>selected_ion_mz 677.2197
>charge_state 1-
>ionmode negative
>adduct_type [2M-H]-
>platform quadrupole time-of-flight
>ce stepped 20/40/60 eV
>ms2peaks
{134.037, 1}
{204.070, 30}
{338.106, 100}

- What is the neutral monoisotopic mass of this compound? 339.1140
- Provide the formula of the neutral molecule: C16H21NO5S
- SMILES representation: O=C(O)c1cccc(CS(=O)(=O)N2CCOC3CCCCC32)c1
